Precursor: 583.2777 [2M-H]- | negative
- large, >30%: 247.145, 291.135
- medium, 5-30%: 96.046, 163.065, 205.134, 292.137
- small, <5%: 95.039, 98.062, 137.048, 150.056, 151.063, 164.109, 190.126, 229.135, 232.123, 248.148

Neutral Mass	292.1423
Formula	C15H20N2O4
Fragments	291.135 C15H19N2O4-; 247.145 C14H19N2O2-; 229.135 C14H17N2O-; 205.134 C12H17N2O-; 96.046 C5H6NO-
Smiles	Cc1noc(C)c1C(=O)N1CCC(C(=O)O)C2CCCC21
Instrument	Bruker timsTOF Pro 2
Collision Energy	60 eV
Ccs	239.1
